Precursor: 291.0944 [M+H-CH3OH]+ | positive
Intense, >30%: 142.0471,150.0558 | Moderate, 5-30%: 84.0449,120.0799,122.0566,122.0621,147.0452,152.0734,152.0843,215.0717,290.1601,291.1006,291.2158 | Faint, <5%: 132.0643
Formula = C16H16F2N2O3
Smiles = C#CC(COC)NC(=O)C1CC(=O)N(c2ccc(F)c(F)c2)C1
Instrument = Bruker timsTOF Pro 2
Collision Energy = 20 eV
Ccs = 165.1
